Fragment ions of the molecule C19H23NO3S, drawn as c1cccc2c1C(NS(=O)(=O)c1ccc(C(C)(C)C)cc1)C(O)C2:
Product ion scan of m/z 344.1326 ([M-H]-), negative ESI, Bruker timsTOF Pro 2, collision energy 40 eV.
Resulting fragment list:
133.1021 28
149.0977 5
197.0646 100
212.0747 7
CCS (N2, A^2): 197.4
